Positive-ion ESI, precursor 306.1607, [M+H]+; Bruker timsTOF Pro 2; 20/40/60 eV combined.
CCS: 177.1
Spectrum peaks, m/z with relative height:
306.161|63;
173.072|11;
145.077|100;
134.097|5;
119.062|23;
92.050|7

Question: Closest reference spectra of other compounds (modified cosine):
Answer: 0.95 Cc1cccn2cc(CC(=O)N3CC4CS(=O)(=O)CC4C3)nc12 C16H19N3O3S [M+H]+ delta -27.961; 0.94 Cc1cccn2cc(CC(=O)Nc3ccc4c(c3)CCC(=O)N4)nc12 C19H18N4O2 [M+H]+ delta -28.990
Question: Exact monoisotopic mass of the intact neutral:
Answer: 305.1528
Question: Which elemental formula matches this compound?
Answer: C19H19N3O
Question: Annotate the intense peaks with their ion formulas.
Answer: 173.072 C10H9N2O+, 145.077 C9H9N2+, 119.062 C7H7N2+
Question: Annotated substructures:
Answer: amide; benzene ring; pyridine; imidazole
Question: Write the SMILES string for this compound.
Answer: Cc1ccc2c(c1)N(C(=O)Cc1cn3cccc(C)c3n1)CC2
